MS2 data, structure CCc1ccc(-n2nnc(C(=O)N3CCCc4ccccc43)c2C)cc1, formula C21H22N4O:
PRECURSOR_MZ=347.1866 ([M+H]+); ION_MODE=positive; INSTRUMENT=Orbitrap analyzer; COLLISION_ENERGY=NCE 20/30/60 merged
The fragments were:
> 30 %: 146.0963 | 5–30 %: 79.0540 [C6H7+],105.0697 [C8H9+],143.0728 [C10H9N+],160.0756 [C10H10NO+],186.0913,319.1803,347.1861 [C21H23N4O+]
